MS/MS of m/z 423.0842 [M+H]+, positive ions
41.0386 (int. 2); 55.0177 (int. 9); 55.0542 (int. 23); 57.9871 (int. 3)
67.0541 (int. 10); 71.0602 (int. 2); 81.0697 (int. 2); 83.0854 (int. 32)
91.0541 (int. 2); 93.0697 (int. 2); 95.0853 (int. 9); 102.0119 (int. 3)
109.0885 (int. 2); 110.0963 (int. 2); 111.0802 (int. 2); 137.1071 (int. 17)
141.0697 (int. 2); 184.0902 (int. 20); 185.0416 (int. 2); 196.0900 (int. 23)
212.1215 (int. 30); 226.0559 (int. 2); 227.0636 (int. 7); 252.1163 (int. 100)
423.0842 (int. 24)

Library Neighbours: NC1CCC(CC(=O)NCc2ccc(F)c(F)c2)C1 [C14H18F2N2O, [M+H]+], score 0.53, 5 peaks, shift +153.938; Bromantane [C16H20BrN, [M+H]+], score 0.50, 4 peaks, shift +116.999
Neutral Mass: 422.0776
Formula: C18H23BrN4OS
Fragments: 252.1163 C12H18N3OS+, 212.1215 C10H18N3S+, 196.0900 C9H14N3S+, 184.0902 C8H14N3S+, 83.0854 C6H11+, 67.0541 C5H7+, 57.9871 C2H2S+, 55.0542 C4H7+
Smiles: CCn1c(SCC(=O)Nc2ccc(Br)cc2)nnc1C1CCCCC1
Instrument: Orbitrap ID-X, MSn scans merged into one pseudo-MS2
Collision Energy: NCE 20/40/45/60 merged
